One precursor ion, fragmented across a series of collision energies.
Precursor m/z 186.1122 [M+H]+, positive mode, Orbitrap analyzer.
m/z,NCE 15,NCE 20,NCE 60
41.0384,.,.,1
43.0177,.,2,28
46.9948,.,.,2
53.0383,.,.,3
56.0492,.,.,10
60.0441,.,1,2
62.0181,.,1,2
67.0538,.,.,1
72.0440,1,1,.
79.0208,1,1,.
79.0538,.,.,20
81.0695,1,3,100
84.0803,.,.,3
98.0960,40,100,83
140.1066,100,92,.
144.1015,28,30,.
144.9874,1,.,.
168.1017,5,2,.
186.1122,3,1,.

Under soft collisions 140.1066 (C8H14NO+) leads; under hard collisions 81.0695 (C6H9+) leads.
1. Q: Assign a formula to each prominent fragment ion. 144.1015 C7H14NO2+; 140.1066 C8H14NO+; 98.0960 C6H12N+; 81.0695 C6H9+; 79.0538 C6H7+; 56.0492 C3H6N+; 43.0177 C2H3O+
2. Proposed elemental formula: C9H15NO3
3. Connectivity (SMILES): C1CCCC1C(NC(C)=O)C(=O)O
